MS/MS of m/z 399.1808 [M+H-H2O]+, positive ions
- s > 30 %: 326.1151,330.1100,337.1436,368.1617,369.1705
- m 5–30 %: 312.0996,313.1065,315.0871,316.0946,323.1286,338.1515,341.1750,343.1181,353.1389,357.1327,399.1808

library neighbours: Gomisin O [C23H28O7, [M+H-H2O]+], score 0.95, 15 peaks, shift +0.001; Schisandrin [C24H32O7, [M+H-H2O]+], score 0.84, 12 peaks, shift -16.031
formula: C23H28O7
class: Hydrolyzable tannins
np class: Shikimates and Phenylpropanoids > Lignans
groups: alcohol, methoxy, benzene ring
smiles: COc1cc2c(c(OC)c1OC)-c1c(cc3c(c1OC)OCO3)CC(C)C(C)(O)C2
name: Schisandrol B
main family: Schisandraceae
instrument: Orbitrap ID-X
collision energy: NCE 30
